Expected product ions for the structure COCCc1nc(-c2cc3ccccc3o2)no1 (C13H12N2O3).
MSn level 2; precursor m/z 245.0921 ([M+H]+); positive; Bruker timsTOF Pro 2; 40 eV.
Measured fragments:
n | Ion m/z | I(rel) | assignment
1 | 157.0528 | 1000 | 
2 | 156.0450 | 992 | 
3 | 185.0353 | 966 | C10H5N2O2+
4 | 213.0641 | 742 | 
5 | 170.0604 | 654 | 
6 | 129.0452 | 593 | 
7 | 115.0548 | 545 | 
8 | 157.0414 | 391 | C9H5N2O+
9 | 157.0762 | 369 | C10H9N2+
10 | 102.0342 | 294 | 
11 | 142.0649 | 290 | 
12 | 128.0496 | 191 | 
13 | 187.0643 | 184 | 
14 | 200.0589 | 168 | C11H8N2O2+
15 | 133.0505 | 140 | 
16 | 140.0496 | 139 | 
CCS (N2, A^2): 149.7
